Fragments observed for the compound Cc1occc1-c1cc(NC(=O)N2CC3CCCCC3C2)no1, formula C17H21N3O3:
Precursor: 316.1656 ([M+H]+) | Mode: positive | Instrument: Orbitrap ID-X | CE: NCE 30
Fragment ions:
strong (>30%): 109.0284 109.1012 [C8H13+] 152.1070 [C9H14NO+]
medium (5-30%): 67.0542 [C5H7+] 95.0855 [C7H11+] 126.1277 [C8H16N+] 135.0804 [C9H11O+] 191.0453 [C9H7N2O3+] 220.0721 [C10H10N3O3+] 316.1659 [C17H22N3O3+]
weak (<5%): 83.0855 [C6H11+] 107.0492 [C7H7O+] 107.0855 [C8H11+] 124.1121 [C8H14N+] 163.1233 169.1338 [C9H17N2O+] 186.1029 [C11H12N3+] 208.0719 [C9H10N3O3+] 224.1396
